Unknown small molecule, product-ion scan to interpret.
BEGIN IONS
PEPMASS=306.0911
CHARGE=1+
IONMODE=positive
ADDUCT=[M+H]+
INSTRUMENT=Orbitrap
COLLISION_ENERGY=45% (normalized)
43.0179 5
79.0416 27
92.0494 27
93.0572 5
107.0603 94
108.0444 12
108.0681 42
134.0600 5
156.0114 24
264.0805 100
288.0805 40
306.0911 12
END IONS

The [M+H]+ assignment implies a neutral mass of 306.0911 - 1.0073 = 305.0838 Da.
Accurate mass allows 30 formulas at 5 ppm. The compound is C14H15N3O3S (+1.3 ppm, 9 rings plus double bonds).
Observed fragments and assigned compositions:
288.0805 C14H14N3O2S+, loss of water (H2O)
264.0805 C12H14N3O2S+, loss of ketene (C2H2O)
108.0681 C6H8N2+, loss of C8H8NO3S
107.0603 C6H7N2+, loss of C8H9NO3S
79.0416 C5H5N+, loss of C9H11N2O3S
Matched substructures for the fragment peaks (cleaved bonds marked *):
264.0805 *Nc1ccc(S(=O)(=O)NCc2cccnc2)cc1
108.0681 *NCc1cccnc1
107.0603 *NCc1cccnc1
79.0416 *c1cccnc1
The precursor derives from N-(4-{[(3-pyridinylmethyl)amino]sulfonyl}phenyl)acetamide (C14H15N3O3S), SMILES N(C(C)=O)c1ccc(S(=O)(=O)NCc2cccnc2)cc1.
